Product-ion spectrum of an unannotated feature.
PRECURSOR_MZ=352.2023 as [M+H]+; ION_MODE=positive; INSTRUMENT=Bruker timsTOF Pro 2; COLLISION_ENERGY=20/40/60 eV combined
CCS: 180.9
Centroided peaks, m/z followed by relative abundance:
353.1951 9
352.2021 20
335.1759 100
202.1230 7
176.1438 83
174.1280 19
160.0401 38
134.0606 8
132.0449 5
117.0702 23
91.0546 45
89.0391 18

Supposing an [M+H]+ ion, M works out to 352.2023 - 1.0073 = 351.1950 Da.
Within 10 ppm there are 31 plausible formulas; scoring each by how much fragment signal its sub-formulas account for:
C14H25N9S -1.0 ppm, 92%
C21H25N3O2 +1.0 ppm, 97%
C18H26FN3O3 -2.3 ppm, 97%
C16H26ClN7 +3.4 ppm, 87%
C14H22FN9O +5.4 ppm, 87%
Equal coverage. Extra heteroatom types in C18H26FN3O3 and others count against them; C21H25N3O2 stands (+1.0 ppm, RDBE 11).
Main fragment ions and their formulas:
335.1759 C21H23N2O2+, loss of ammonia (H3N)
176.1438 C12H18N+, loss of C9H8N2O2
174.1280 C12H16N+, loss of C9H10N2O2
160.0401 C9H6NO2+, loss of C12H20N2
117.0702 C9H9+, loss of C12H17N3O2
91.0546 C7H7+, loss of C14H19N3O2; benzyl/tropylium
89.0391 C7H5+, loss of C14H21N3O2
Substructures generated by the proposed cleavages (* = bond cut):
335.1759 *C(=O)c1cccc(CNC(=O)N2CCCC(Cc3ccccc3)C2)c1
176.1438 *N1CCCC(Cc2ccccc2)C1
174.1280 *N1CCCC(Cc2ccccc2)C1
160.0401 *C(=O)NCc1cccc(C(*)=O)c1
Hence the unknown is NC(=O)c1cccc(CNC(=O)N2CCCC(Cc3ccccc3)C2)c1, corresponding to C21H25N3O2.
